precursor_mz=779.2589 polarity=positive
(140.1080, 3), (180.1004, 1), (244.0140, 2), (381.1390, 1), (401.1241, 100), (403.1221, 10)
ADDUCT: [2M+Na]+
NEUTRAL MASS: 378.1346
FORMULA: C19H23ClN2O4
SMILES: N1(c2ccc(Cl)cc2)CCC(C(=O)N2CCCC(CCC(=O)O)C2)C1=O
INSTRUMENT: Bruker timsTOF Pro 2
COLLISION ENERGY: 60 eV
CCS: 251.7
